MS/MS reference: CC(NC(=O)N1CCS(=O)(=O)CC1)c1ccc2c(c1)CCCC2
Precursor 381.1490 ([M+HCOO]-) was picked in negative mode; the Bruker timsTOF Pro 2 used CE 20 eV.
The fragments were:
strong (>30%): 134.028 335.144
medium (5-30%): 243.152
weak (<5%): 217.133
CCS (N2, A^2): 192.2
